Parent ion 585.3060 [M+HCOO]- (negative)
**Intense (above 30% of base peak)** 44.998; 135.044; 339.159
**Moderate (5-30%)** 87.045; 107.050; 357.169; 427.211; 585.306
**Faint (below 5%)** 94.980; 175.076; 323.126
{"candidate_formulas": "C26H37FN10O2 (-1.3 ppm), C32H44O7 (-1.7 ppm), C25H44N6O5S (-2.9 ppm); 100 CHNOPSFCl formulas within 5 ppm", "formula": "C32H44O7", "class": "Steroids and steroid derivatives / Pregnane steroids", "name": "Ciclesonide", "smiles": "C12=CC(=O)C=CC1(C)C1C(O)CC3(C)C(CC4OC(C5CCCCC5)OC43C(=O)COC(=O)C(C)C)C1CC2", "instrument": "Orbitrap ID-X, MSn scans merged into one pseudo-MS2", "collision_energy": "merged NCE 15/20/40/60"}
